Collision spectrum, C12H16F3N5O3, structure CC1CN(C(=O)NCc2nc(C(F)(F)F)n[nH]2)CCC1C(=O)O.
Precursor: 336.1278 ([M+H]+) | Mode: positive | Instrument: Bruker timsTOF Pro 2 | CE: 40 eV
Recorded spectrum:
strong (>30%): 81.070 [C6H9+] 98.097 [C6H12N+] 124.077 142.087 [C7H12NO2+]
medium (5-30%): 79.055 [C6H7+] 109.066 126.092 [C7H12NO+] 128.071 [C6H10NO2+] 144.103 [C7H14NO2+] 150.028 [C4H3F3N3+] 152.072 170.082 [C8H12NO3+]
Ion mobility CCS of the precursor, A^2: 173.8
